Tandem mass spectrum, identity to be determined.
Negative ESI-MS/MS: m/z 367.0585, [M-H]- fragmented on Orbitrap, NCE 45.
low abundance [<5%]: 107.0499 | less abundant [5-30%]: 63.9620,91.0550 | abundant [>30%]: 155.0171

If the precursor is [M-H]-, then M = 367.0585 + 1.0073 = 368.0658 Da.
Mass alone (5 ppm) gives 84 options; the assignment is C19H16N2O2S2, error +1.2 ppm, RDBE 13.
The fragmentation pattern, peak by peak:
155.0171 C7H7O2S-, loss of C12H8N2S
91.0550 C7H7-, loss of C12H8N2O2S2
63.9620 O2S-, loss of C19H15N2S
It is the C19H16N2O2S2 compound drawn as Cc1ccc(S(=O)(=O)Nc2cc(-c3ccc(C#N)s3)ccc2C)cc1.
